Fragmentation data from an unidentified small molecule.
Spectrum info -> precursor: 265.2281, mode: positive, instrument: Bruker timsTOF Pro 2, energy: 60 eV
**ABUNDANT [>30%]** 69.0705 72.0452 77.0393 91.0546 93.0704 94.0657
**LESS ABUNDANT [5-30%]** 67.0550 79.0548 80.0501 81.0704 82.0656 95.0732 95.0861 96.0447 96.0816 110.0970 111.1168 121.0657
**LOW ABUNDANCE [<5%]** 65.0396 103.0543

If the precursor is [M+H]+, then M = 265.2281 - 1.0073 = 264.2208 Da.
Formula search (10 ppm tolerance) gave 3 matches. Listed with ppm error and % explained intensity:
C13H29FN2O2 -1.8 ppm, 0%
C16H28N2O +2.5 ppm, 99%
C9H25FN8 +8.3 ppm, 11%
C16H28N2O accounts for m/z 72.0452 as C3H6NO+, something the runner-up C9H25FN8 cannot do.
Formula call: C16H28N2O | +2.5 ppm | RDBE 4
Explained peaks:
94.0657 C6H8N+, loss of C10H21NO
93.0704 C7H9+, loss of C9H20N2O
91.0546 C7H7+, loss of C9H22N2O
77.0393 C6H5+, loss of C10H24N2O
72.0452 C3H6NO+, loss of C13H23N
Substructures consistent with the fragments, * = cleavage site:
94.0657 *C1CCC(C(*)N)C1
93.0704 *C1C2CCC(C2)C1*
91.0546 *C1C2CCC(C2)C1*
It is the C16H28N2O compound drawn as C1(CNC(=O)C2C3CCC(C3)C2N)CCCCC1C.
